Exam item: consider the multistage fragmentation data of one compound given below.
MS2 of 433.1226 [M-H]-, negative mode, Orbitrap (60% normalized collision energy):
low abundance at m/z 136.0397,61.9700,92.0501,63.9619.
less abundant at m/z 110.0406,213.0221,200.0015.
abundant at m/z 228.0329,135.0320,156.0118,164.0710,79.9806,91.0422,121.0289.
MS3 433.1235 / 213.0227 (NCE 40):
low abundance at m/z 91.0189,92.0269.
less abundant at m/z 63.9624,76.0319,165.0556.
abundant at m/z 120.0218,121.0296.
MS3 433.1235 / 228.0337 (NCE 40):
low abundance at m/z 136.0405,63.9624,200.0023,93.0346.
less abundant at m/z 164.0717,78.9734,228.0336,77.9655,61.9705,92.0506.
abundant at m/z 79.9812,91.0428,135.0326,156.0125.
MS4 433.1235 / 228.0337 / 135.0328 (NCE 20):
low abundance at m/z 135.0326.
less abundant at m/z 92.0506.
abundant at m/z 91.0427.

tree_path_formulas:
C21H22FN2O5S-, minus C12H13FN2O gives C9H9O4S-
C21H22FN2O5S-, minus C12H12FNO gives C9H10NO4S-
FORMULA: C21H23FN2O5S
SMILES: CCOC(=O)c1cccc(S(=O)(=O)N2CCC(C(=O)Nc3ccc(F)cc3)CC2)c1
